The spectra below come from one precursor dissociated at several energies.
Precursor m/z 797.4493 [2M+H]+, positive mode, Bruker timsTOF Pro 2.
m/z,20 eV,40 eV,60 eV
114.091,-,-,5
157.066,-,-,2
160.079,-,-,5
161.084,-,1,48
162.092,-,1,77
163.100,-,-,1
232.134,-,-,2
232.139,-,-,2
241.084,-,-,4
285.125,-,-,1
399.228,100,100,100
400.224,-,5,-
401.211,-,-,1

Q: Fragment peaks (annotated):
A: 399.228 C23H31N2O4+, 162.092 C10H12NO+
Q: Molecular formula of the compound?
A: C23H30N2O4
Q: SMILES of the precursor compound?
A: COc1ccc(OCCNC(=O)c2ccc(CN3CC(C)OC(C)C3)cc2)cc1
